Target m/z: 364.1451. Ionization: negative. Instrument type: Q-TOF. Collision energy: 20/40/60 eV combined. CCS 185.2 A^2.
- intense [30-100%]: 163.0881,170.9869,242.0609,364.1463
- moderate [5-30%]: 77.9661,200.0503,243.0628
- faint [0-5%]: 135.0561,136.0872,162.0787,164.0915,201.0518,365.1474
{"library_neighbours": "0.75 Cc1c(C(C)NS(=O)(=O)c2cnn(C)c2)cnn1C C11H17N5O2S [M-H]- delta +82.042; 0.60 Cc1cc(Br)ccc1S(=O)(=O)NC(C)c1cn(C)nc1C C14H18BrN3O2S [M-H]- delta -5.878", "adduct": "[M-H]-", "neutral_mass": "365.1522", "formula": "C16H23N5O3S", "smiles": "CC(C)C(NS(=O)(=O)c1c[nH]c(C(=O)N2CCCC2)c1)c1ncc[nH]1"}
